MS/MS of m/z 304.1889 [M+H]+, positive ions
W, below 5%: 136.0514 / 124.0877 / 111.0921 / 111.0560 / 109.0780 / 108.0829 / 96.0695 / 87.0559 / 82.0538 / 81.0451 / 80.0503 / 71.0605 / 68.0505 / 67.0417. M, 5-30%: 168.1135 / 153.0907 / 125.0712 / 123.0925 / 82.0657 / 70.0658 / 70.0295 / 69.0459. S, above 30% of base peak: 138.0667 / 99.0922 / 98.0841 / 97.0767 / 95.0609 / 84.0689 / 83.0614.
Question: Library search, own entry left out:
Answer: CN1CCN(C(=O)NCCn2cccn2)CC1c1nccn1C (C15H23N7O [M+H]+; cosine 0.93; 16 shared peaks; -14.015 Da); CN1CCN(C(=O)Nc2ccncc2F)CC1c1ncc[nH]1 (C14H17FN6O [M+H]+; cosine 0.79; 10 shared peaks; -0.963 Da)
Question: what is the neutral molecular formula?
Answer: C14H21N7O
Question: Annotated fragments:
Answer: 138.0667 C6H8N3O+; 95.0609 C5H7N2+; 84.0689 C4H8N2+
Question: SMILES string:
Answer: CN1CCN(C(=O)NCCn2cccn2)CC1c1ncc[nH]1
Question: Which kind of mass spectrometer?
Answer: Bruker timsTOF Pro 2
Question: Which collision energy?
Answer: 60 eV
Question: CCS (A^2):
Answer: 167.1
